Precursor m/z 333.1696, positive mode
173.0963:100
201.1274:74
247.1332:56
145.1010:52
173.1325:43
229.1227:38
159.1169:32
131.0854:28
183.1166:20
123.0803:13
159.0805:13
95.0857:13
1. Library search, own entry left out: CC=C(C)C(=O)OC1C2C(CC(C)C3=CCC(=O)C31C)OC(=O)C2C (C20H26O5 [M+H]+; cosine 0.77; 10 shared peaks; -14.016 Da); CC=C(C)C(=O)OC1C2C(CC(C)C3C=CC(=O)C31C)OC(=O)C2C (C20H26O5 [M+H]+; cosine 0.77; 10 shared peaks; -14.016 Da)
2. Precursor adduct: [M+H]+
3. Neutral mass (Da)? 332.1624
4. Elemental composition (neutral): C19H24O5
5. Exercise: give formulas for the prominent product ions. 247.1332 C15H19O3+; 229.1227 C15H17O2+; 201.1274 C14H17O+; 173.1325 C13H17+; 173.0963 C12H13O+; 159.1169 C12H15+; 145.1010 C11H13+; 131.0854 C10H11+
6. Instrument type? Orbitrap ID-X
7. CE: NCE 30
